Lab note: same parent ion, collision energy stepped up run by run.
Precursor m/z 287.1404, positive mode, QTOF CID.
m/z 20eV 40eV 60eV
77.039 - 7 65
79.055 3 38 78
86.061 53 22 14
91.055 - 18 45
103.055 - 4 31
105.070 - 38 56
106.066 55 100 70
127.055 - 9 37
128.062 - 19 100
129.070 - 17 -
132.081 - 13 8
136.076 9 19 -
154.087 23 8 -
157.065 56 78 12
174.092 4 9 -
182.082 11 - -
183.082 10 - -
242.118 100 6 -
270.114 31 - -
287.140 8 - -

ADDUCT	[M+H]+
FRAGMENTS	270.114 C16H16NO3+; 242.118 C15H16NO2+; 182.082 C9H12NO3+; 157.065 C11H9O+; 154.087 C8H12NO2+; 136.076 C8H10NO+; 132.081 C9H10N+; 106.066 C7H8N+
FORMULA	C16H18N2O3
SMILES	NC(C(=O)N1CCOC(c2ccco2)C1)c1ccccc1
